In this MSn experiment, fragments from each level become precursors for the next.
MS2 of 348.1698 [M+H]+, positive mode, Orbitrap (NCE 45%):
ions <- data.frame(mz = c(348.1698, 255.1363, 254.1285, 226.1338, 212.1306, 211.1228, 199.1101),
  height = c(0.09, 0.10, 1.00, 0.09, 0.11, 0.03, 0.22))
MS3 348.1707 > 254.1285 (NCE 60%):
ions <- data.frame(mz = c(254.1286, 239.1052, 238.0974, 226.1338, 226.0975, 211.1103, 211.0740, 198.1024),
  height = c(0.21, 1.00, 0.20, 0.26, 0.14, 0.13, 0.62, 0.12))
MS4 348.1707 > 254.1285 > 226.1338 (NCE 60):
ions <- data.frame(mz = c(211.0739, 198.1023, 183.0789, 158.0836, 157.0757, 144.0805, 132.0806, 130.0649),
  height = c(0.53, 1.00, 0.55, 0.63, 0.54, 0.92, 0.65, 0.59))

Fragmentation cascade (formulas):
C21H22N3O2+ -(C6H6O)-> C15H16N3O+ -(CO)-> C14H16N3+
FORMULA	C21H21N3O2
SMILES	CC(Oc1ccccc1)C(=O)Nc1cccc(-c2cnc3n2CCC3)c1
